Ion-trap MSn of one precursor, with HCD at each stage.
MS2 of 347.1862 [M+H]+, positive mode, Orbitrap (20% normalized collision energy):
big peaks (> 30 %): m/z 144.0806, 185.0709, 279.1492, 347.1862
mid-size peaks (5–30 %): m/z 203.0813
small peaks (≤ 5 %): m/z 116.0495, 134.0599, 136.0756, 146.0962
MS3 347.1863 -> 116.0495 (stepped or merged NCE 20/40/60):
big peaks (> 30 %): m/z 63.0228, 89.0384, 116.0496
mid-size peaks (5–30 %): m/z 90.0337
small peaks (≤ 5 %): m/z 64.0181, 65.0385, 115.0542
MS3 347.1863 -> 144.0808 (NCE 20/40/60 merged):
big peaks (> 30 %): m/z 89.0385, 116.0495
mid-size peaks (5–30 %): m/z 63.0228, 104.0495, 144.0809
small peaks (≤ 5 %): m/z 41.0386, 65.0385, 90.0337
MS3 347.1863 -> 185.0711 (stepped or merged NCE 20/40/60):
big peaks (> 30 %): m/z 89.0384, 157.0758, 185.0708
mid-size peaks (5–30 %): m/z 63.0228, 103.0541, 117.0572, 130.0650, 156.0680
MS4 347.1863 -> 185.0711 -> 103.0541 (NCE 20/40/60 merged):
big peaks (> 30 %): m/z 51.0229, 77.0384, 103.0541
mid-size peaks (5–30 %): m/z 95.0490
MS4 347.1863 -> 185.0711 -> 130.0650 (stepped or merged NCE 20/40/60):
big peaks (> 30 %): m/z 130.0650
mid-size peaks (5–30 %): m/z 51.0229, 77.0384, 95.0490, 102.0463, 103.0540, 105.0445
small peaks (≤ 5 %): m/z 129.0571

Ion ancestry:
C21H23N4O+ -(C13H17N3O)-> C8H6N+
C21H23N4O+ -(C11H13N3O)-> C10H10N+
C21H23N4O+ -(C10H14N2)-> C11H9N2O+ -(C3H2N2O)-> C8H7+
C21H23N4O+ -(C10H14N2)-> C11H9N2O+ -(C2HNO)-> C9H8N+
FORMULA: C21H22N4O
SMILES: CC(C)c1ccc(C=NNC(=O)c2cccc(Cn3cccn3)c2)cc1
